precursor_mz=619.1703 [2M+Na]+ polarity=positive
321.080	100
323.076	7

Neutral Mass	298.0900
Formula	C12H15FN4O2S
Instrument	Bruker timsTOF Pro 2
Collision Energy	40 eV
Ccs	251.3
